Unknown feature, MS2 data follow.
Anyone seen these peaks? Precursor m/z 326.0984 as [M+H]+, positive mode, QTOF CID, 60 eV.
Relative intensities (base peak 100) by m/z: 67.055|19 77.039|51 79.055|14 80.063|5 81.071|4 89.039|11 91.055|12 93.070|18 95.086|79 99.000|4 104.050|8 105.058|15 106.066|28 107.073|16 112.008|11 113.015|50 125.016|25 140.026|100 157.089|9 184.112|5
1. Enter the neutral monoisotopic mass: 325.0903
2. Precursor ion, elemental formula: C16H21ClNO2S+
3. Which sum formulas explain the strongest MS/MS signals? 140.026 C7H7ClN+, 125.016 C7H6Cl+, 113.015 C6H6Cl+, 106.066 C7H8N+, 95.086 C7H11+, 93.070 C7H9+, 77.039 C6H5+, 67.055 C5H7+
4. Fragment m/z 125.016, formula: C7H6Cl+
5. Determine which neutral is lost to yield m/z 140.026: C9H14O2S
6. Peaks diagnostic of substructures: 125.016 = chlorobenzyl, 91.055 = benzyl/tropylium, 77.039 = phenyl
7. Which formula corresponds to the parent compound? C16H20ClNO2S
8. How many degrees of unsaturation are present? 7
9. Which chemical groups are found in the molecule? amide, benzene ring, aryl chloride
10. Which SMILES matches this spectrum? CS(=O)Cc1cc(NC(=O)CC2=CCCCC2)ccc1Cl
11. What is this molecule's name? N-[4-chloro-3-(methanesulfinylmethyl)phenyl]-2-(cyclohex-1-en-1-yl)acetamide
